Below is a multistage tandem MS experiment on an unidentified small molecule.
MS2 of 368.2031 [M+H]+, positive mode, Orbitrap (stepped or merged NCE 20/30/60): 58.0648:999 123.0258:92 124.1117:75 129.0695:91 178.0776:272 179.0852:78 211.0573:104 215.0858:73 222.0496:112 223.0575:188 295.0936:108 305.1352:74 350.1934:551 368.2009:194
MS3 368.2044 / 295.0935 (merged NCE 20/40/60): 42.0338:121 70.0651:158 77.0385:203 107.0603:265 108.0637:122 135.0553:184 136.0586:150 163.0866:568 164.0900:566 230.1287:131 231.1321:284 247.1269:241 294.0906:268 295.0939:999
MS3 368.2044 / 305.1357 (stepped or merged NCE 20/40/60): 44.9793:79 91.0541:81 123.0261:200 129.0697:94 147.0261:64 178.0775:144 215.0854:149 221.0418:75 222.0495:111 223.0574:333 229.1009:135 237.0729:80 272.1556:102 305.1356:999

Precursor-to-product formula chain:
C23H30NOS+, minus C2H9NO gives C21H21S+
Chemical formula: C23H29NOS. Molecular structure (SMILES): CN(C)CC1CCCCC1C1(O)c2ccccc2CSc2ccccc21.
